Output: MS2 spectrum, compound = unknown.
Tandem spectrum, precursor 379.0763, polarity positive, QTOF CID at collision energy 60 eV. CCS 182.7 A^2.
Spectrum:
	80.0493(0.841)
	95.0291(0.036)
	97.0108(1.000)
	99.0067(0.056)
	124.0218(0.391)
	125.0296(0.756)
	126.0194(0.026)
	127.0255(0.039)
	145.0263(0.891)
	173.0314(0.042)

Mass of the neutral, [M+H]+ basis: 379.0763 - 1.0073 = 378.0690 Da
179 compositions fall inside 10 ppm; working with C15H17F3N2O2S2 (+1.8 ppm; RDBE 7).
Annotated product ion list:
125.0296 C6H7NS+, loss of C9H11F3NO2S
124.0218 C6H6NS+, loss of C9H12F3NO2S
97.0108 C5H5S+, loss of C10H13F3N2O2S
Fragment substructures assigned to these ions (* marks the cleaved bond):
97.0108 *C(*)c1cccs1
Compound: CN(C)C(CNS(=O)(=O)c1ccc(C(F)(F)F)cc1)c1cccs1; Formula: C15H17F3N2O2S2
